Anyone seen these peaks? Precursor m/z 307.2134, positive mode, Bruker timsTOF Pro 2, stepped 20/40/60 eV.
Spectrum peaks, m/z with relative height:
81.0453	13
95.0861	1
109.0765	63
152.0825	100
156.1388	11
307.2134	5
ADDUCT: [M+H]+
FORMULA: C16H26N4O2
SMILES: C(C)n1ccnc1CNC(=O)N1CCOCC(C2CCC2)C1
